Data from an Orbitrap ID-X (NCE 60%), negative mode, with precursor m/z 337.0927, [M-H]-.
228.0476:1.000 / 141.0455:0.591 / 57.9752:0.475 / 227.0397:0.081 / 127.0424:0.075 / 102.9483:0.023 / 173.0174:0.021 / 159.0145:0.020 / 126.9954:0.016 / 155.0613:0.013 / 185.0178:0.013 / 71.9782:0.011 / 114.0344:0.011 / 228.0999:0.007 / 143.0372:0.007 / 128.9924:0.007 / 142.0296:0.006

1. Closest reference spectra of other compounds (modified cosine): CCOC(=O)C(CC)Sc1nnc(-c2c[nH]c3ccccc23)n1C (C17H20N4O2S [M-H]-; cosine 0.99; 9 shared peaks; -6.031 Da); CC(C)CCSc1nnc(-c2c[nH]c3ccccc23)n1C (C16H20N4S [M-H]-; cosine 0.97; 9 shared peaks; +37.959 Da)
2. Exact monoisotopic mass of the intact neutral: 338.1001
3. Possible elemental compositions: C11H23N4O2PS2 (-0.1 ppm), C18H15FN4S (-0.5 ppm), C17H14N4O4 (-4.5 ppm); 44 CHNOPSFCl formulas within 5 ppm
4. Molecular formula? C18H15FN4S
5. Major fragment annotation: 228.0476 C11H8N4S-, 227.0397 C11H7N4S-
6. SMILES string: Cn1c(SCc2ccc(F)cc2)nnc1-c1c[nH]c2ccccc12
